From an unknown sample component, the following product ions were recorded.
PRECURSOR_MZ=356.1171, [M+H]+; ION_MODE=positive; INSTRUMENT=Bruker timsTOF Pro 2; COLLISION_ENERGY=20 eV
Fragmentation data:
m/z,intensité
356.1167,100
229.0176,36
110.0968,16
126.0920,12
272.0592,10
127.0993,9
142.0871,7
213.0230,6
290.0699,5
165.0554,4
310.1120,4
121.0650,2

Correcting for [M+H]+, the parent compound comes out at 356.1171 - 1.0073 = 355.1098 Da.
Elemental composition C16H21NO6S (+2.4 ppm, RDBE 7), picked from 86 formulas within 10 ppm.
Consistent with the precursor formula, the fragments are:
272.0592 C11H14NO5S+, loss of C5H8O
229.0176 C9H9O5S+, loss of C7H13NO
127.0993 C7H13NO+, loss of C9H9O5S
126.0920 C7H12NO+, loss of C9H10O5S
110.0968 C7H12N+, loss of C9H10O6S
Verdict: COc1ccc(S(=O)(=O)N2CCOC3CCCC32)cc1CC(=O)O (formula C16H21NO6S).
